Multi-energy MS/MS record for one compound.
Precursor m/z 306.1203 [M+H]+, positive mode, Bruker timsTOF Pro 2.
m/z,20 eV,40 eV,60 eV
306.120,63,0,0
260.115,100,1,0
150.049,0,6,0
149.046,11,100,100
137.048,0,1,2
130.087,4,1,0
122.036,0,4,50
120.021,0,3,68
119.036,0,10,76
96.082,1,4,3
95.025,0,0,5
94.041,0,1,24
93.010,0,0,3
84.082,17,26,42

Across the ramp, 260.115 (C12H14N5O2+) is the base peak at the low end and 149.046 (C6H5N4O+) at the high end.
Assign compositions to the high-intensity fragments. 260.115 C12H14N5O2+, 149.046 C6H5N4O+, 120.021 C5H2N3O+, 119.036 C5H3N4+, 84.082 C5H10N+
Neutral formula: C13H15N5O4
Candidate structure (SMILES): CC1CCC(C(=O)O)N1C(=O)Cn1[nH]cc2c(=O)ncnc1-2
Annotated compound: rac-(2R,5R)-5-methyl-1-(2-{4-oxo-1H,2H,4H-pyrazolo[3,4-d]pyrimidin-1-yl}acetyl)pyrrolidine-2-carboxylic acid
